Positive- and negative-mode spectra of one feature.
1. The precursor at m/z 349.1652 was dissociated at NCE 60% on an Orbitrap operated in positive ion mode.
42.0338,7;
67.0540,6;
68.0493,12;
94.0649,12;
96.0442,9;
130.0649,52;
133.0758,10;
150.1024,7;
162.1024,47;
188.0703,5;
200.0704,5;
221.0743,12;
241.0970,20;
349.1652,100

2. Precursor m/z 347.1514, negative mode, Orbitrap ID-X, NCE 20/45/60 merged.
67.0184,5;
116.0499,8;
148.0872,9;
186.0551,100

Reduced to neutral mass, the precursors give 348.1579 from 349.1652 as [M+H]+; 348.1587 from 347.1514 as [M-H]-.
Which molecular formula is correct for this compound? C20H20N4O2
Peak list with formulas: from the [M-H]- precursor, 116.0499 C8H6N-; 67.0184 C4H3O-
Putative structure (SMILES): Cc1cc(N2CC3C(=O)N(c4ccccc4)C(=O)C3C2)nc(C2CC2)n1
